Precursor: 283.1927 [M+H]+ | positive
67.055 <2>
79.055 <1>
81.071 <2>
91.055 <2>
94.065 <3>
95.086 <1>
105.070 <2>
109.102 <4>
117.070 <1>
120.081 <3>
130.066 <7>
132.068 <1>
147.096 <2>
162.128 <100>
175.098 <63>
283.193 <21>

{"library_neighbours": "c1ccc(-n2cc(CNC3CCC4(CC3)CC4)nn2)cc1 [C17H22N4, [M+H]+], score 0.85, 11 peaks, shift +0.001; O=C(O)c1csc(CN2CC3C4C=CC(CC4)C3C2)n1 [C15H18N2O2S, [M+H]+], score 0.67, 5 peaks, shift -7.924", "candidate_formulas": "C14H23FN4O (-0.6 ppm), C17H22N4 (+3.5 ppm), C13H27FO5 (+4.2 ppm), C12H28FN2O2P (-6.4 ppm), C16H26O4 (+8.2 ppm); 12 CHNOPSFCl formulas within 10 ppm", "formula": "C17H22N4", "fragments": "175.098 C9H11N4+; 109.102 C8H13+; 94.065 C6H8N+", "smiles": "c1ccc(-n2cc(CNC3CC4(CCCC4)C3)nn2)cc1", "instrument": "Bruker timsTOF Pro 2", "collision_energy": "20 eV", "ccs": "176.2"}
